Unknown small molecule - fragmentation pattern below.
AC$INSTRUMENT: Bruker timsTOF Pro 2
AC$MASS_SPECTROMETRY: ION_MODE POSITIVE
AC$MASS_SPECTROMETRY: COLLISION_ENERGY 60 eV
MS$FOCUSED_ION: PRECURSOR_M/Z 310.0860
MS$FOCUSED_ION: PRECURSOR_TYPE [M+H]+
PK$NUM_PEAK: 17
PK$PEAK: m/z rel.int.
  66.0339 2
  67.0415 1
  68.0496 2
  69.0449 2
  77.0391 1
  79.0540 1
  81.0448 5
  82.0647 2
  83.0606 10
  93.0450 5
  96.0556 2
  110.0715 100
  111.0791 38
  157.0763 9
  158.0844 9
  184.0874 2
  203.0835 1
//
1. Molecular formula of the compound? C13H15N3O4S
2. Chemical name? 2-{4-[(1,5-dimethyl-1H-pyrazol-3-yl)sulfamoyl]phenyl}acetic acid
3. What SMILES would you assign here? Cc1cc(NS(=O)(=O)c2ccc(CC(=O)O)cc2)nn1C
